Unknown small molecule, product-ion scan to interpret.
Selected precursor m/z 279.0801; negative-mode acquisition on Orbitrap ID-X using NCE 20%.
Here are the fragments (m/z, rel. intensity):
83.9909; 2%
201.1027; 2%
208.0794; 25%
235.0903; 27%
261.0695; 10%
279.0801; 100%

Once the [M-H]- adduct is accounted for, M = 279.0801 + 1.0073 = 280.0874 Da.
At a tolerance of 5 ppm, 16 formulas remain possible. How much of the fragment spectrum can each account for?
C11H18FO5P -0.8 ppm, 56%
C12H18ClFO4 -1.4 ppm, 56%
C13H16N2O3S -2.8 ppm, 100%
C7H15F3N2O6 -3.0 ppm, 56%
C11H18FO5P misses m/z 208.0794; C13H16N2O3S gets it as C11H14NOS-.
The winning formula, C13H16N2O3S, shows a -2.8 ppm deviation and RDBE 7.
Peak-by-peak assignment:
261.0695 C13H13N2O2S-, loss of water (H2O)
235.0903 C12H15N2OS-, loss of carbon dioxide (CO2)
208.0794 C11H14NOS-, loss of C2HNO2
Explained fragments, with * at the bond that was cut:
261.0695 *C(=O)C1CC2CCCCC2N1C(=O)c1cscn1
235.0903 *C1CC2CCCCC2N1C(=O)c1cscn1
ID: O=C(O)C1CC2CCCCC2N1C(=O)c1cscn1  FORMULA: C13H16N2O3S
